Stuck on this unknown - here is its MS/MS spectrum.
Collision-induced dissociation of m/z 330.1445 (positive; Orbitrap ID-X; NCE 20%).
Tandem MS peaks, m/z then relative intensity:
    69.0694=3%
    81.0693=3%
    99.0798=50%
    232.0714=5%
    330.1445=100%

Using [M+H]+, the arithmetic 330.1445 - 1.0073 gives 329.1372 Da for M.
Formula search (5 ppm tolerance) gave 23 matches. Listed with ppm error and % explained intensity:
C9H23N5O6S +1.0 ppm, 100%
C17H19N3O4 -1.0 ppm, 100%
C12H20ClN7O2 +1.6 ppm, 100%
Tied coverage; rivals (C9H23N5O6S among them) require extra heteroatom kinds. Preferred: C17H19N3O4, -1.0 ppm, RDBE 10.
Identify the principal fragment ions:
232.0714 C11H10N3O3+, loss of C6H10O
99.0798 C6H11O+, loss of C11H9N3O3
Fragments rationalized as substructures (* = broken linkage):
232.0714 *n1cc(NC(=O)c2ccc3c(c2)OCO3)cn1
99.0798 *CC1CCOCC1
The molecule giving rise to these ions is O=C(Nc1cnn(CC2CCOCC2)c1)c1ccc2c(c1)OCO2 (C17H19N3O4).
